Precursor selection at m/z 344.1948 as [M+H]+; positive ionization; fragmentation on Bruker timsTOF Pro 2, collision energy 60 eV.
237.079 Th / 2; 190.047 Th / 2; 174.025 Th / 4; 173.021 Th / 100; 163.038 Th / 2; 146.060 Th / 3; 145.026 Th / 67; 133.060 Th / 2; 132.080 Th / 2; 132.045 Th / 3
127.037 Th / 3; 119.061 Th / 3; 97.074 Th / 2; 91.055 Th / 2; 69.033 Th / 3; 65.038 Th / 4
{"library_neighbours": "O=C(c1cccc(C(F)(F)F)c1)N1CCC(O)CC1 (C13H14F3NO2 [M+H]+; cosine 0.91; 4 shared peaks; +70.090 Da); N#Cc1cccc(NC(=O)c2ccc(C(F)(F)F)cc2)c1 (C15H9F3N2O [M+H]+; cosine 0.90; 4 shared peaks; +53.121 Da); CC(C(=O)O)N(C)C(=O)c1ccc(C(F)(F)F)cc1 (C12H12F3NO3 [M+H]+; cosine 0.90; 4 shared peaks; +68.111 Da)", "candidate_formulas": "C12H30N3O6P (+0.9 ppm), C17H24F3N3O (+1.1 ppm), C16H26FN3O4 (-9.4 ppm), C13H29NO9 (+9.6 ppm); 37 CHNOPSFCl formulas within 10 ppm", "formula": "C17H24F3N3O", "fragments": "173.021 C8H4F3O+, 145.026 C7H4F3+, 65.038 C5H5+", "smiles": "CC(CNC(=O)c1cccc(C(F)(F)F)c1)CN1CCN(C)CC1"}
